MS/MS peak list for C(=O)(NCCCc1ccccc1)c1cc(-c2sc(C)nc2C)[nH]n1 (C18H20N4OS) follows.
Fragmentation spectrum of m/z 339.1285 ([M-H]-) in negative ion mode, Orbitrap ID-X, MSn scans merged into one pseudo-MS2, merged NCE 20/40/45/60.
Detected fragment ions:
339.130 999 C18H19N4OS-
137.018 608
65.014 271 C3HN2-
178.044 239 C8H8N3S-
95.991 115 C4H2NS-
91.030 58
40.019 55 C2H2N-
110.007 29 C5H4NS-
70.996 25
